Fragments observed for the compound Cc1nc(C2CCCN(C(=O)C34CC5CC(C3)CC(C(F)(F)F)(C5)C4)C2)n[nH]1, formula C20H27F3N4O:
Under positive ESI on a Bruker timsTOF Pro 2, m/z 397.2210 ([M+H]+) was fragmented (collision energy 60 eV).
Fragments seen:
INTENSE [>30%]: 203.1046 | MODERATE [5-30%]: 107.0861 127.0356 141.0513 147.0420 161.0578 175.0734 | FAINT [<5%]: 93.0705 135.0420 149.0576 155.0671 165.1142
CCS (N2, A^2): 190.0
